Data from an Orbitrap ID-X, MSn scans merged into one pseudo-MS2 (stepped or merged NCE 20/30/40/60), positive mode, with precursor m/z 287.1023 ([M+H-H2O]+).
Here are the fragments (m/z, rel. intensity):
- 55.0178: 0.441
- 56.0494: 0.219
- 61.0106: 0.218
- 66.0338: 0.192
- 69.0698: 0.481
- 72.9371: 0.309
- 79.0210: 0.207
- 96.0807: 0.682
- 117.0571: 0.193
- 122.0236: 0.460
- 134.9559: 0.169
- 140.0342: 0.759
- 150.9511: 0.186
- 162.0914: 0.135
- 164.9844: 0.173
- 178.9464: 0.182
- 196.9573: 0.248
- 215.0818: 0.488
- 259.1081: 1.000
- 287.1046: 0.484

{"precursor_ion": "C15H15N2O4+", "fragments": "259.1081 C14H15N2O3+; 215.0818 C12H11N2O2+; 140.0342 C6H6NO3+; 122.0236 C6H4NO2+; 117.0571 C8H7N+; 96.0807 C6H10N+; 56.0494 C3H6N+; 55.0178 C3H3O+", "neutral_losses": "CO (carbon monoxide) to 259.1081", "formula": "C15H16N2O5", "rdbe": "9", "groups": "carboxylic acid, amide, benzene ring", "smiles": "CCOc1ccc(NC(=O)CCc2ocnc2C(=O)O)cc1"}
